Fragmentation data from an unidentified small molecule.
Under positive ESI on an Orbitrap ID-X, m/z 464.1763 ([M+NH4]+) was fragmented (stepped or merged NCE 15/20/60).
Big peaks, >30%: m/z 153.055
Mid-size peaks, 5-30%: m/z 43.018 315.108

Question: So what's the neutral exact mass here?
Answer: 446.1424
Question: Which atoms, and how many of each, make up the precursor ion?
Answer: C19H30NO12+
Question: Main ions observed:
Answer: 315.108 C14H19O8+; 153.055 C8H9O3+; 43.018 C2H3O+
Question: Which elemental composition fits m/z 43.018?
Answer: C2H3O+
Question: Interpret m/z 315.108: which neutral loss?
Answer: C5H11NO4
Question: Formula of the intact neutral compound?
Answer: C19H26O12
Question: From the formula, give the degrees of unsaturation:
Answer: 7
Question: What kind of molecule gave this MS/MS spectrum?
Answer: Organooxygen compounds / Carbohydrates and carbohydrate conjugates
Question: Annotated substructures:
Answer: ketone; phenol; alcohol; glycoside; benzene ring
Question: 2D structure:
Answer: O1C(CO)C(O)C(O)C1(CO)OC1C(Oc2ccc(C(C)=O)cc2O)OCC(O)C1O
